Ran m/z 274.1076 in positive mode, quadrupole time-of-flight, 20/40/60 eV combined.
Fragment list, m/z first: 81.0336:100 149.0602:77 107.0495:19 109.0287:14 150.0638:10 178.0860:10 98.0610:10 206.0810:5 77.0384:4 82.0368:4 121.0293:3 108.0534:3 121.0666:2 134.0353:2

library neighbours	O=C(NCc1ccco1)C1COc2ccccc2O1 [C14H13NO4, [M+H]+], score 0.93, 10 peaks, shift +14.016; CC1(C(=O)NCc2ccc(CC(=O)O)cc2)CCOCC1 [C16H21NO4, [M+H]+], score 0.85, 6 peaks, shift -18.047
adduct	[M+H]+
candidate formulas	C7H17ClFN5O3 (-0.3 ppm), C15H15NO4 (+0.8 ppm), C8H12FN7O3 (+6.4 ppm); 25 CHNOPSFCl formulas within 10 ppm
formula	C15H15NO4
diagnostic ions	77.0384 = phenyl
name	N-[(furan-2-yl)methyl]-3-methyl-2,3-dihydro-1,4-benzodioxine-2-carboxamide
smiles	CC1Oc2ccccc2OC1C(=O)NCc1ccco1
